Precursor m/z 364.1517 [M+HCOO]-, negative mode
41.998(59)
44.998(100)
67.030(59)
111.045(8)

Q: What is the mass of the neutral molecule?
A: 319.1532
Q: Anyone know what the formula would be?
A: C16H21N3O4
Q: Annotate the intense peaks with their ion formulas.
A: 111.045 C6H7O2-, 67.030 C3H3N2-, 41.998 CNO-
Q: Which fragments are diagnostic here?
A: 41.998 = cyanate
Q: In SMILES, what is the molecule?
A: COCc1ccc(C(=O)NC2CC(Cn3ccnc3)CC2O)o1
Q: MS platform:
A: Orbitrap ID-X
Q: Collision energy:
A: NCE 60
